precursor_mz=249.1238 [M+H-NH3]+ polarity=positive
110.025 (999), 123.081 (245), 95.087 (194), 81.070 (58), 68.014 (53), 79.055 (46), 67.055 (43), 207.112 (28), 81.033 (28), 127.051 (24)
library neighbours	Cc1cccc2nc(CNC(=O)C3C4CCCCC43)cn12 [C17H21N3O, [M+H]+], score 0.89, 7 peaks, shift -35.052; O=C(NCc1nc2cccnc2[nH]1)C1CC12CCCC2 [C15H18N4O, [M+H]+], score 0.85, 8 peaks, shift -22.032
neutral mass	265.1426
formula	C13H19N3O3
fragments	123.081 C8H11O+; 110.025 C5H4NO2+; 95.087 C7H11+
rdbe	6
groups	amide
smiles	Cc1ocnc1C(=O)NC1(CC(N)=O)CCCCC1
instrument	Bruker timsTOF Pro 2
collision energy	40 eV
ccs	152.3
